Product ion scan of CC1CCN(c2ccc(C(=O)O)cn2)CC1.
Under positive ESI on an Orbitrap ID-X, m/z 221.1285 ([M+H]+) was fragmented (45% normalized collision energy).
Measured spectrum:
Peak m/z	INTENSITY	Annotation
55.054	17	C4H7+
133.040	4	C7H5N2O+
139.050	8	C6H7N2O2+
151.050	100	C7H7N2O2+
165.066	3	C8H9N2O2+
175.123	3	C11H15N2+
177.066	11	C9H9N2O2+
191.081	7	C10H11N2O2+
219.113	31
221.128	46	C12H17N2O2+
